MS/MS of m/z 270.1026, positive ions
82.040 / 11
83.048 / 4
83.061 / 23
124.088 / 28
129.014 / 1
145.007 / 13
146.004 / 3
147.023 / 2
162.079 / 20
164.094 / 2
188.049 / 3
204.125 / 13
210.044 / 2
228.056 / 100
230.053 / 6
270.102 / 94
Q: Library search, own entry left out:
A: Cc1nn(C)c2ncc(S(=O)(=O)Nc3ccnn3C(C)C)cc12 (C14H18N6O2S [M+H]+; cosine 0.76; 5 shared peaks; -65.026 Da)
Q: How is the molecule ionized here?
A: [M+H]+
Q: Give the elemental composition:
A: C10H15N5O2S
Q: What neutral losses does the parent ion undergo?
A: C3H6 (propene) to 228.056
Q: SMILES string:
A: C(C)(C)n1ccc(NS(=O)(=O)c2cnn(C)c2)n1
Q: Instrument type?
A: Bruker timsTOF Pro 2
Q: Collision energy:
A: 20 eV
Q: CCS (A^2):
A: 159.2
